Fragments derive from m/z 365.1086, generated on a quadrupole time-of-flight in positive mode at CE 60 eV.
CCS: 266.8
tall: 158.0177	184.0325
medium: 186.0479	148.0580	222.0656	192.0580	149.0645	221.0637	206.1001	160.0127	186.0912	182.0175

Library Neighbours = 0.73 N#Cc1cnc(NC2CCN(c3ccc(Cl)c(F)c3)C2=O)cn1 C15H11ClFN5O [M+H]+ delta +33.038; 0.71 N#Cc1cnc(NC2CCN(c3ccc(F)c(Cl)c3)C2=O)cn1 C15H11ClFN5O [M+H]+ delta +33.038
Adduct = [M+NH4]+
Formula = C15H19ClFNO3S
Fragments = 192.0580 C11H11ClN+; 186.0912 C12H12NO+; 186.0479 C9H10ClFN+; 184.0325 C9H8ClFN+; 182.0175 C9H6ClFN+; 158.0177 C7H6ClFN+
Name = 1-(6-chloro-8-fluoro-1,2,3,4-tetrahydroquinolin-1-yl)-2-(propane-2-sulfonyl)propan-1-one
Smiles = CC(C)S(=O)(=O)C(C)C(=O)N1CCCc2cc(Cl)cc(F)c21
